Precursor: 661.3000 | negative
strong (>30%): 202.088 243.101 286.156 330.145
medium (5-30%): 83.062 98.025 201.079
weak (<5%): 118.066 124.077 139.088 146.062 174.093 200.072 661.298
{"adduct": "[2M-H]-", "neutral_mass": "331.1532", "formula": "C17H21N3O4", "fragments": "330.145 C17H20N3O4-; 286.156 C16H20N3O2-; 202.088 C12H12NO2-", "groups": "carboxylic acid; amide; benzene ring", "smiles": "n1oc(CCC(=O)Nc2ccc(C(C)C(=O)O)cc2)nc1C(C)C", "name": "2-(4-{3-[3-(propan-2-yl)-1,2,4-oxadiazol-5-yl]propanamido}phenyl)propanoic acid", "instrument": "Bruker timsTOF Pro 2", "collision_energy": "20/40/60 eV combined", "ccs": "256.7"}
